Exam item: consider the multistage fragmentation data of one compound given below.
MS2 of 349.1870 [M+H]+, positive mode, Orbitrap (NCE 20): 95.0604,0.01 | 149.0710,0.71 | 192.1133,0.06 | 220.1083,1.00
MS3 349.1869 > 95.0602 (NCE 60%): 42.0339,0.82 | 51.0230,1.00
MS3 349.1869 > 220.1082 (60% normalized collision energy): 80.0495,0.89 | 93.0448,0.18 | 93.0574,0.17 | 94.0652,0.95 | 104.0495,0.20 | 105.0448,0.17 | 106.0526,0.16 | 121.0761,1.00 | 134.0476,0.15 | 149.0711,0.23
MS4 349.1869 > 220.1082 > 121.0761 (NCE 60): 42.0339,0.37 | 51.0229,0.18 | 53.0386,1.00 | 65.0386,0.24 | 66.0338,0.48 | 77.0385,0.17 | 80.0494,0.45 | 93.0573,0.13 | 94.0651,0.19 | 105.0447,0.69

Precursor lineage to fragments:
C17H25N4O4+ -(C12H18N2O4)-> C5H7N2+
C17H25N4O4+ -(C6H11NO2)-> C11H14N3O2+ -(C4H5NO2)-> C7H9N2+
formula	C17H24N4O4
smiles	CN(CC(=O)N1CCCC(C(=O)O)C1)C(=O)C1CC1c1cnn(C)c1
